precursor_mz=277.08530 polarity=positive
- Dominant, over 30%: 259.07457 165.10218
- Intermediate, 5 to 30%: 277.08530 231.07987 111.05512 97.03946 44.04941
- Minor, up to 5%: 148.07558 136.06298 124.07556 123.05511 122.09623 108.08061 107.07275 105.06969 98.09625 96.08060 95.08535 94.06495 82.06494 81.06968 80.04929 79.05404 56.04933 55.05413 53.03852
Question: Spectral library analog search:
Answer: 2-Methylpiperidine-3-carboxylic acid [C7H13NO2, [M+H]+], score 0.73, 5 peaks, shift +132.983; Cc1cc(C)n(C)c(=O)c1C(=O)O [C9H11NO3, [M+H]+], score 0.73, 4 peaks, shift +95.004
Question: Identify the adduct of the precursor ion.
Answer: [M+H]+
Question: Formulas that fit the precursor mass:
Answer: C6H12F4N6S (0.0 ppm), C10H16N2O5S (+0.1 ppm), C13H21ClS2 (+2.5 ppm); 20 CHNOPSFCl formulas within 5 ppm
Question: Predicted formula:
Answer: C10H16N2O5S
Question: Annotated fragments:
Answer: 259.07457 C10H15N2O4S+; 231.07987 C9H15N2O3S+; 165.10218 C9H13N2O+; 97.03946 C4H5N2O+; 44.04941 C2H6N+
Question: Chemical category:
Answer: Biotin and derivatives
Question: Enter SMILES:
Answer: O=C(O)CCCCC1C2NC(=O)NC2CS1(=O)=O
Question: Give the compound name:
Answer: Biotin sulfone
Question: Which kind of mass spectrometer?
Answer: Orbitrap ID-X, MSn scans merged into one pseudo-MS2
Question: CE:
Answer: stepped or merged NCE 15/20/40/60
